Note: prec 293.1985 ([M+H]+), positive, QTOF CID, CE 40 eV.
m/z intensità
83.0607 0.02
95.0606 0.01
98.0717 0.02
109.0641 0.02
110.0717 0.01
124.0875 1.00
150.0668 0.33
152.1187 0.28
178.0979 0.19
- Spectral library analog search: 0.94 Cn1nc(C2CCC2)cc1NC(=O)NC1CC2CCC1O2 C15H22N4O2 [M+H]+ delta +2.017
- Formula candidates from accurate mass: C14H29ClN2O2 (-1.8 ppm), C15H24N4O2 (+4.4 ppm), C10H25ClN8 (+7.4 ppm), C14H28O6 (+9.0 ppm), C8H21FN10O (+9.7 ppm); 12 CHNOPSFCl formulas within 10 ppm
- Molecular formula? C15H24N4O2
- 2D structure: n1c(C2CCC2)cc(NC(=O)NC2(C)CCOCC2)n1C
